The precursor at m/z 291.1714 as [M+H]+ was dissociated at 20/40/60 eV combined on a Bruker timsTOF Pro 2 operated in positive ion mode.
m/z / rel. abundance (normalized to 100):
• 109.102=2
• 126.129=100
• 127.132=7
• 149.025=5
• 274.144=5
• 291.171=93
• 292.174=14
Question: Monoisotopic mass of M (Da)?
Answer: 290.1630
Question: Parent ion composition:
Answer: C16H23N2O3+
Question: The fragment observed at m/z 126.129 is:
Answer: C8H16N+
Question: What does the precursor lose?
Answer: H3N (ammonia) to 274.144
Question: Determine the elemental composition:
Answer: C16H22N2O3
Question: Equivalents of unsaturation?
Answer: 7
Question: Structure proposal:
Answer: N1CCC(NC(=O)c2ccc(C(=O)O)cc2)CC(C)(C)C1
Question: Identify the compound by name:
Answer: 4-[(6,6-dimethylazepan-4-yl)carbamoyl]benzoic acid
